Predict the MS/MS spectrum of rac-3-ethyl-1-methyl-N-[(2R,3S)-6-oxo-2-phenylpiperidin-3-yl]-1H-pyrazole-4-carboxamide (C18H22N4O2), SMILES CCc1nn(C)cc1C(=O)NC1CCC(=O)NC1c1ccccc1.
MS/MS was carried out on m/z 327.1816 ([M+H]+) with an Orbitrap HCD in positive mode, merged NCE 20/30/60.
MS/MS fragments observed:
- big peaks, >30%: 137.0708 [C7H9N2O+]
- mid-size peaks, 5-30%: 109.0757 [C6H9N2+]; 173.1076 [C11H13N2+]
- small peaks, <5%: 56.0493 [C3H6N+]; 68.0492 [C4H6N+]; 82.0283 [C4H4NO+]; 82.0647 [C5H8N+]; 92.0491 [C6H6N+]; 148.0866 [C8H10N3+]; 206.0745; 327.1833 [C18H23N4O2+]
